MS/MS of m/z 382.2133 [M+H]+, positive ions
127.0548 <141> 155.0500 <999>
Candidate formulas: C22H27N3O3 (+2.1 ppm), C12H25F2N9O3 (+3.1 ppm), C17H28ClN7O (+4.3 ppm), C19H31N3O3S (-6.8 ppm); 51 CHNOPSFCl formulas within 10 ppm
Assigned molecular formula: C22H27N3O3
Tentative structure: C1CCC(C(C)NC(=O)N2CCN(C(=O)c3cccc4ccccc34)CC2)O1
Instrument: Bruker timsTOF Pro 2
Energy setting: 40 eV
Collision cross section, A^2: 196.8
